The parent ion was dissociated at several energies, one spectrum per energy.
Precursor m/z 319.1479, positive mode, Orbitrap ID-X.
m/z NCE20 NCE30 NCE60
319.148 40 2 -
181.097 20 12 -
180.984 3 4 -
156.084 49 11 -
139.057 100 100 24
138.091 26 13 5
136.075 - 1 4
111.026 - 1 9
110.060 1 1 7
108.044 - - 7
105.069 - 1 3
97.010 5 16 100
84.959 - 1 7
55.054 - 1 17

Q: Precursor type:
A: [M+H]+
Q: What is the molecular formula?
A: C17H22N2O2S
Q: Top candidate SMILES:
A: CCOc1ccc(NC(=O)NCC(C)(C)c2ccsc2)cc1
